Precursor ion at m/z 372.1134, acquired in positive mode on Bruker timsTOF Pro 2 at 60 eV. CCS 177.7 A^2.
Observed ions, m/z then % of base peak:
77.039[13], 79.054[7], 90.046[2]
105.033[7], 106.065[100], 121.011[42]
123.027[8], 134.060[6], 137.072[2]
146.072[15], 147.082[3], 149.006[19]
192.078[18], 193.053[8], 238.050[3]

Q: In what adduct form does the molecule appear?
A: [M+H]+
Q: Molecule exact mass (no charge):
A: 371.1052
Q: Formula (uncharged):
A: C17H17N5O3S
Q: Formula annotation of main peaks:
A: 149.006 C8H5OS+, 146.072 C8H8N3+, 121.011 C7H5S+, 106.065 C7H8N+, 77.039 C6H5+
Q: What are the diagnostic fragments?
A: 105.033 = benzoyl; 77.039 = phenyl
Q: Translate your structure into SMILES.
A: Cc1nc2nc(SCc3ccc(C(N)=O)cc3)nn2c(C)c1CC(=O)O
